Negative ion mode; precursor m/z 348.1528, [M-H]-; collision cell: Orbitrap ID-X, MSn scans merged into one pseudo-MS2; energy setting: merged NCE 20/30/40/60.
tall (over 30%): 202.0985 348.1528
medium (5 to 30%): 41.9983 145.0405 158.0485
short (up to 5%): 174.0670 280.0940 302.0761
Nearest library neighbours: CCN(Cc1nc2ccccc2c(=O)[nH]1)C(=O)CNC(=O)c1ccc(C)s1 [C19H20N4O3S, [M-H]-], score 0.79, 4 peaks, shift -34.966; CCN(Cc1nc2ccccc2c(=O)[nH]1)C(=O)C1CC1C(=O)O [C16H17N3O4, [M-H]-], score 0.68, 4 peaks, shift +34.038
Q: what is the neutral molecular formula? C18H21F2N3O2
Note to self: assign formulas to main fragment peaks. 202.0985 C11H12N3O-; 145.0405 C8H5N2O-; 41.9983 CNO-
Identify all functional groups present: amide, benzene ring, pyrimidine
What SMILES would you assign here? CCN(Cc1nc2ccccc2c(=O)[nH]1)C(=O)C1CCC(F)(F)CC1
